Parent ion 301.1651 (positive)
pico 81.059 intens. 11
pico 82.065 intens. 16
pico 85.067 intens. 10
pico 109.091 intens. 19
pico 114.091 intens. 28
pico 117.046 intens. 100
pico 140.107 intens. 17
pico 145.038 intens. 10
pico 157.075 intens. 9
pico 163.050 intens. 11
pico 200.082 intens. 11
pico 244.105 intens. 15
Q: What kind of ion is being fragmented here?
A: [M+H]+
Q: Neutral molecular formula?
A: C16H20N4O2
Q: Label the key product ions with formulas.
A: 244.105 C13H14N3O2+, 200.082 C11H10N3O+, 145.038 C8H5N2O+, 140.107 C8H14NO+, 117.046 C7H5N2+, 114.091 C6H12NO+, 82.065 C5H8N+, 81.059 C5H7N+
Q: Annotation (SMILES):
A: Cc1nc(C(=O)NCC2CN(C3CC3)CCO2)ccc1C#N
Q: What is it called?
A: 5-cyano-N-[(4-cyclopropylmorpholin-2-yl)methyl]-6-methylpyridine-2-carboxamide
Q: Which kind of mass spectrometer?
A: Bruker timsTOF Pro 2
Q: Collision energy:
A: 40 eV
Q: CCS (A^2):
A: 181.5
